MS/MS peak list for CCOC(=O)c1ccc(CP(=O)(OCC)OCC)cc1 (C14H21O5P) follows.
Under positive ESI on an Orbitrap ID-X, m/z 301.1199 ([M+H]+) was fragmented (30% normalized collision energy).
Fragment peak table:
tall, > 30 % | 199.016, 217.026
medium, 5–30 % | 119.085 [C9H11+], 173.036, 227.047 [C10H12O4P+], 245.058 [C10H14O5P+]
short, ≤ 5 % | 91.054 [C7H7+], 273.089 [C12H18O5P+]
